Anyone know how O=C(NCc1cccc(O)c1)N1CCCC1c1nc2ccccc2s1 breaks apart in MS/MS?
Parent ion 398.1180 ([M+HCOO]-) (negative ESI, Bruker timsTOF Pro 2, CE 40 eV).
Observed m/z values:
(120.043 28)
(120.046 14) = C7H6NO-
(134.007 100) = C7H4NS-
(134.010 33)
(148.040 89) = C8H6NO2-
(352.116 15)
CCS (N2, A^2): 197.3
